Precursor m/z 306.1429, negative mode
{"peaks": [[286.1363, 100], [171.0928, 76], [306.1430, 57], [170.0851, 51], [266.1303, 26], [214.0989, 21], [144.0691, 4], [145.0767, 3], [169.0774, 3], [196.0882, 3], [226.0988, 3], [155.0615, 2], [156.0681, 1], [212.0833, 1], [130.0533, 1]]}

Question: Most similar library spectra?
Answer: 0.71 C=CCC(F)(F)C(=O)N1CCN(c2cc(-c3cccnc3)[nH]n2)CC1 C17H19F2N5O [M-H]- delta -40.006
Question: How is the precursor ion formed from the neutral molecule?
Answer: [M-H]-
Question: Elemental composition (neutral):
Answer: C16H19F2N3O
Question: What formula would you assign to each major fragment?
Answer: 286.1363 C16H17FN3O-; 266.1303 C16H16N3O-; 214.0989 C12H12N3O-; 171.0928 C11H11N2-; 170.0851 C11H10N2-; 169.0774 C11H9N2-; 145.0767 C9H9N2-; 144.0691 C9H8N2-
Question: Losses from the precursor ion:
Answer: FH (hydrogen fluoride) to 286.1363
Question: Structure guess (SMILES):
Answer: Cc1c(C(=O)NCCC(C)(F)F)ccc2cnc(C3CC3)n12
Question: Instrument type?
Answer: Bruker timsTOF Pro 2
Question: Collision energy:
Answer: 20/40/60 eV combined
Question: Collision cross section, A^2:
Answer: 174.8
